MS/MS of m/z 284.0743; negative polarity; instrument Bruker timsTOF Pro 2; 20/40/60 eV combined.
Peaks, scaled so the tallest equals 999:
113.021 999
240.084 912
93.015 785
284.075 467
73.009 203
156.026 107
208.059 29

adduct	[M-H]-
neutral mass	285.0813
precursor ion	C13H12F2NO4-
fragments	240.084 C12H12F2NO2-; 156.026 C7H4F2NO-; 113.021 C6H3F2-
neutral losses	CO2 (carbon dioxide) to 240.084
formula	C13H13F2NO4
rdbe	7
groups	carboxylic acid, amide, methoxy, benzene ring, pyrrolidine, aryl fluoride
smiles	COC1(C(=O)O)CCN(C(=O)c2cc(F)cc(F)c2)C1
